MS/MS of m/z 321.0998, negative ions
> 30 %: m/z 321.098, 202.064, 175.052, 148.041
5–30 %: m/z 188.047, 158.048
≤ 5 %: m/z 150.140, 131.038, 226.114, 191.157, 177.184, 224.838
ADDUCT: [M-H]-
FORMULA: C17H14N4O3
SMILES: O=C(Cn1cc(-c2ccc([N+](=O)[O-])cc2)cn1)Nc1ccccc1
INSTRUMENT: Bruker timsTOF Pro 2
COLLISION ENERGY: 20/40/60 eV combined
CCS: 188.6
